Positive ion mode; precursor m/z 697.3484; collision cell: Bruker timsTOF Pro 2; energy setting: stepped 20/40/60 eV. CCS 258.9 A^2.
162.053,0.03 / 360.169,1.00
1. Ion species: [2M+Na]+
2. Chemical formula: C20H23N3O2
3. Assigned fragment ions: 360.169 C20H23N3NaO2+
4. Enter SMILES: Cc1cccc(C(NC(=O)CN2CCCCC2=O)c2ccccn2)c1
